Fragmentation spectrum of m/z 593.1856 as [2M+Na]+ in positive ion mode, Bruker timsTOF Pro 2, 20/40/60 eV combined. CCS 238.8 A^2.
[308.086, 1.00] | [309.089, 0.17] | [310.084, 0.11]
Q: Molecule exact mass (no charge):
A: 285.0970
Q: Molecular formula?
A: C12H19N3OS2
Q: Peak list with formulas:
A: 308.086 C12H19N3NaOS2+
